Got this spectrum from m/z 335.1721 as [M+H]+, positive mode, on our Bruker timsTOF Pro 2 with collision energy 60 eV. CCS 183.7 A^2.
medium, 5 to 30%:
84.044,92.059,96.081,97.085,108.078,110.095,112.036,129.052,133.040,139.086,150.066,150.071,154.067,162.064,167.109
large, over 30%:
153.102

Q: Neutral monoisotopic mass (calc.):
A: 334.1641
Q: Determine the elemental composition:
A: C16H22N4O4
Q: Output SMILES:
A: COC(=O)CN(CC(=O)Nc1ccc2[nH]c(=O)[nH]c2c1)C(C)(C)C
